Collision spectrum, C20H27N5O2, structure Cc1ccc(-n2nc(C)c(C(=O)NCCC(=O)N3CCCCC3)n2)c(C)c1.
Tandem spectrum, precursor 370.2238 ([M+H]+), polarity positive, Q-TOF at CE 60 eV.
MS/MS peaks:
86.0967 149 C5H12N+
91.0546 84 C7H7+
105.0702 92 C8H9+
112.0757 28 C6H10NO+
118.0654 89
128.0497 27
131.0861 33
132.0818 31
140.1071 71 C8H14NO+
143.0733 49
145.0767 247
158.0963 29
159.0921 81
169.0761 52 C11H9N2+
214.0981 999 C12H12N3O+
Collision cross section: 202.8
